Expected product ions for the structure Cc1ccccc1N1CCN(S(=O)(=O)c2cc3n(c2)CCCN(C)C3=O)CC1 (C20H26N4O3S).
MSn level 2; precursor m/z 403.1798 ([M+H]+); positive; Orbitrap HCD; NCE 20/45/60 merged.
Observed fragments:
1) 56.0493, 24
2) 134.0961, 999
3) 175.1229, 141
4) 176.1307, 137
5) 179.0814, 67
6) 227.0484, 96
7) 403.1788, 581
